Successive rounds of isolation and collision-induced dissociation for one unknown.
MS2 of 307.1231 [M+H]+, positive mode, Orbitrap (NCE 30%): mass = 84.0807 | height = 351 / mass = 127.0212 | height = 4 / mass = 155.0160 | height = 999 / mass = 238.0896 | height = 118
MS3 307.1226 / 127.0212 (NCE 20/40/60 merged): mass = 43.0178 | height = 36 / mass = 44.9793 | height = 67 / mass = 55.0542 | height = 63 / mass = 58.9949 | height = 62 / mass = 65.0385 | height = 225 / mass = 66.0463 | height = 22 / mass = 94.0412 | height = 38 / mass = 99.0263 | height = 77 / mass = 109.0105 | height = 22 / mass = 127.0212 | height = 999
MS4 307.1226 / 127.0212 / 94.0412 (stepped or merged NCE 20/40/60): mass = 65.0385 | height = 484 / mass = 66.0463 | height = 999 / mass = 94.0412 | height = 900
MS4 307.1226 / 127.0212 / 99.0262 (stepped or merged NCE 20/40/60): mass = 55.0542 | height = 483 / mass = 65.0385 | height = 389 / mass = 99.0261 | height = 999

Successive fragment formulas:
C14H19N4O2S+, minus C8H12N4O gives C6H7OS+, minus HS gives C6H6O+
C14H19N4O2S+, minus C8H12N4O gives C6H7OS+, minus CO gives C5H7S+
formula	C14H18N4O2S
smiles	Cc1sc(C(=O)O)cc1CN1CCCC(n2cncn2)C1
